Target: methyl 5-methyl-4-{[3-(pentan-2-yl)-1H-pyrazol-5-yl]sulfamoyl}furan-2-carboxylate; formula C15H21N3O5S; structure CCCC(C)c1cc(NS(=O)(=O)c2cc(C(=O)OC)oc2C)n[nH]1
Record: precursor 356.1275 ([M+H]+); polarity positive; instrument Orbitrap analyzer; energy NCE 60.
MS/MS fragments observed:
m/z | height
--- | ---
43.018 | 4
80.049 | 2
83.049 | 5
96.055 | 21
97.063 | 11
110.071 | 42
111.079 | 100
119.073 | 2
134.096 | 3
